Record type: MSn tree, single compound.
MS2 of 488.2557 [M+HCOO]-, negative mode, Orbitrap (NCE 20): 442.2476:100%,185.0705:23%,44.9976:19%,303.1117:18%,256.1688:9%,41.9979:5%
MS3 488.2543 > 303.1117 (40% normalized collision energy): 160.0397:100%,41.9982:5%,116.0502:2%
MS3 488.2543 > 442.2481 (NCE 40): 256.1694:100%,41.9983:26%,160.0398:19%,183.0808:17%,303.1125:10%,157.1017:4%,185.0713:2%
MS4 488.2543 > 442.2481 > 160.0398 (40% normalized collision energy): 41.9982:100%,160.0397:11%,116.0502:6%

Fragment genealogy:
C29H34N3O4- -(C10H19NO2)-> C19H15N2O2-
C29H34N3O4- -(CH2O2)-> C28H32N3O2- -(C19H26N2)-> C9H6NO2-
Which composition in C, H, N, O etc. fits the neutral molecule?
C28H33N3O2
Candidate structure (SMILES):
CCCCN1C(=O)c2ccccc2C(C(=O)NCCc2c[nH]c3ccccc23)C12CCCC2
Proper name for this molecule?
EiM08-30567
